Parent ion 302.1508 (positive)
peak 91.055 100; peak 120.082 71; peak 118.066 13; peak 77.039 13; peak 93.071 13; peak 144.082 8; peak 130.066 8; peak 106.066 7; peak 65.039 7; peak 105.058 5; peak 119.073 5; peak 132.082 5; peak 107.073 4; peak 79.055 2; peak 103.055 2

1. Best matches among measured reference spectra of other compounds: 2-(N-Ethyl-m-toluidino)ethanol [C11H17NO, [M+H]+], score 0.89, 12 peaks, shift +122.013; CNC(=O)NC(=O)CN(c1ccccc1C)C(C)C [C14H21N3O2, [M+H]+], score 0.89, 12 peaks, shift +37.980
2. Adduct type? [M+H]+
3. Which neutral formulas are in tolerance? C14H24NO4P (-2.6 ppm), C16H19N3O3 (+2.9 ppm), C12H25ClFNO4 (-6.9 ppm); 30 CHNOPSFCl formulas within 10 ppm
4. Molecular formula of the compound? C16H19N3O3
5. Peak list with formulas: 144.082 C10H10N+; 130.066 C9H8N+; 120.082 C8H10N+; 118.066 C8H8N+; 106.066 C7H8N+; 93.071 C7H9+; 91.055 C7H7+; 77.039 C6H5+
6. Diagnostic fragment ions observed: 77.039 = phenyl
7. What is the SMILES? CCCc1nn(C2CCN(c3ccc(C)cc3)C2=O)c(=O)o1
8. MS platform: Bruker timsTOF Pro 2
9. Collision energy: 60 eV
10. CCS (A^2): 172.8
